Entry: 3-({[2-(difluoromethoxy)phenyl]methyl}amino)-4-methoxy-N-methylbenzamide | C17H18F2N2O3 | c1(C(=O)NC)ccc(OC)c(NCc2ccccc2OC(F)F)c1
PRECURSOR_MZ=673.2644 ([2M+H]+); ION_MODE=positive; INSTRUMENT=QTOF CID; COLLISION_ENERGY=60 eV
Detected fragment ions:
30-100% | 109.0441 [C7H6F+] / 157.0464 [C8H7F2O+] / 191.0821 / 211.0890
5-30% | 107.0500 / 150.0543 [C8H8NO2+] / 154.0654 / 157.0431 / 203.0813 / 297.1296
Ion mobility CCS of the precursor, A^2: 242.2
